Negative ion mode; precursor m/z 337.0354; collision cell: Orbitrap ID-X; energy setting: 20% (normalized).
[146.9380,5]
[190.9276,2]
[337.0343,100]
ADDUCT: [M-H]-
CANDIDATE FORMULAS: C16H10ClF3N2O (-2.1 ppm), C13H13F3O5S (-2.7 ppm), C17H8F2N4S (-3.2 ppm); 62 CHNOPSFCl formulas within 5 ppm
FORMULA: C16H10ClF3N2O
